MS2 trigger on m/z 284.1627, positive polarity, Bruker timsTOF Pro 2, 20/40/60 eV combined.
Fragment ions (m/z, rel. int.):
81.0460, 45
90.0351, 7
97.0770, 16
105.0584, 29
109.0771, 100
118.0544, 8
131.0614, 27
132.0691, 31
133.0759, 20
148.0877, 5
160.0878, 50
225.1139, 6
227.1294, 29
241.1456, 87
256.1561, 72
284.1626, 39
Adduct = [M+H]+
Neutral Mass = 283.1545
Precursor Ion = C14H18N7+
Formula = C14H17N7
Smiles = CCn1cc(CNc2cccc(-c3nnnn3C)c2)cn1
